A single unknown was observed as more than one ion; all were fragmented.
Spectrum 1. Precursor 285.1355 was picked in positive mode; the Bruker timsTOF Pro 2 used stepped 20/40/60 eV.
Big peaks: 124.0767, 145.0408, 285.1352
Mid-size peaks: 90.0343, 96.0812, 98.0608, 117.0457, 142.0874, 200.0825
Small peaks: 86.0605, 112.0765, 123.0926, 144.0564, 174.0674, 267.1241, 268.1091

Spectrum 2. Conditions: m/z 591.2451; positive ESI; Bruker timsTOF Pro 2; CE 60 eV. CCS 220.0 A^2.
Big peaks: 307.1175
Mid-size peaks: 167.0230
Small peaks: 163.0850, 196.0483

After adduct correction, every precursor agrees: 284.1282 from 285.1355 as [M+H]+; 284.1279 from 591.2451 as [2M+Na]+.
formula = C15H16N4O2
fragments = from the [M+H]+ precursor, 200.0825 C11H10N3O+; 145.0408 C8H5N2O+; 124.0767 C7H10NO+; 117.0457 C7H5N2+; 90.0343 C6H4N+
smiles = O=C(c1cccc2cn[nH]c12)N1CC(N2CCCC2=O)C1
